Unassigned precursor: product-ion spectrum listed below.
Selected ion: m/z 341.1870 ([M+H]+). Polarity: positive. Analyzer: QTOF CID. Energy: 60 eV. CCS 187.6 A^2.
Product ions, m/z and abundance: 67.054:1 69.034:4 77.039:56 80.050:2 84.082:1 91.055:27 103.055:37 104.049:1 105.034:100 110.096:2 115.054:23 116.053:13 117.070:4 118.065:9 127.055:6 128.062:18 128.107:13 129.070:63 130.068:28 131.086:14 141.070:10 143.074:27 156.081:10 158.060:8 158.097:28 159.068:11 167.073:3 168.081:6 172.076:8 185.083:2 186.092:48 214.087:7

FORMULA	C20H24N2O3
GROUPS	amide, benzene ring, morpholine
SMILES	O=C(CCCc1ncc(-c2ccccc2)o1)N1CCOC2CCCC21
